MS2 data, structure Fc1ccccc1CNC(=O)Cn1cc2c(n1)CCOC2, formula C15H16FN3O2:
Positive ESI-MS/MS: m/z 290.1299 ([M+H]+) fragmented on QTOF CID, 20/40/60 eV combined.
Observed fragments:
dominant [over 30%]	109.045 [C7H6F+] 290.131 [C15H17FN3O2+]
intermediate [5 to 30%]	260.120 [C14H15FN3O+] 137.072 107.061 [C6H7N2+] 83.029 272.121 [C15H15FN3O+] 215.099
minor [up to 5%]	245.109 [C14H14FN2O+]
